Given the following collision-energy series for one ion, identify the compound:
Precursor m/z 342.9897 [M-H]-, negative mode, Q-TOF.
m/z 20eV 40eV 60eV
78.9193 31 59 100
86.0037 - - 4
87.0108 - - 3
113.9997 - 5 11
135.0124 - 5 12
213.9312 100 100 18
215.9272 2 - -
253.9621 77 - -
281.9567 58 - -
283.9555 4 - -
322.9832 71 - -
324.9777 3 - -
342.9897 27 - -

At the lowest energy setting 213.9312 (C7H2BrFNO-) is the base peak; at the highest, 78.9193 (Br-) is.
1. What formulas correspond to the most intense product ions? 322.9832 C13H9BrFN2O2-, 213.9312 C7H2BrFNO-, 135.0124 C7H2FNO-, 78.9193 Br-
2. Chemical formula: C13H11BrF2N2O2
3. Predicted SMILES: Cc1noc(C)c1CC(=O)Nc1cc(Br)c(F)cc1F
